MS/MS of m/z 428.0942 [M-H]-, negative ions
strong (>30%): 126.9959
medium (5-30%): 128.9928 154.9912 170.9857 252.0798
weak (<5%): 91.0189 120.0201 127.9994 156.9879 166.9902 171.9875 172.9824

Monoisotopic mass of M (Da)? 429.1013. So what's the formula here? C19H24ClNO6S. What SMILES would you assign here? N(C(=O)COC(=O)c1cc(Cl)ccc1O)(C1CCCCC1)C1CCS(=O)(=O)C1. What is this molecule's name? [cyclohexyl(1,1-dioxo-1lambda6-thiolan-3-yl)carbamoyl]methyl 5-chloro-2-hydroxybenzoate. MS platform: Bruker timsTOF Pro 2. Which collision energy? 60 eV. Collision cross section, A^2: 197.4.
